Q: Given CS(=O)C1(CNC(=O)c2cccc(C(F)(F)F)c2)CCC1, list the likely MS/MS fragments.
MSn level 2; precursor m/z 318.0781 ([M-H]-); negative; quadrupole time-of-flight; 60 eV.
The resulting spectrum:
83.991	12
130.052	25
145.027	100	C7H4F3-
163.027	16
164.033	17
Collision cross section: 180.6
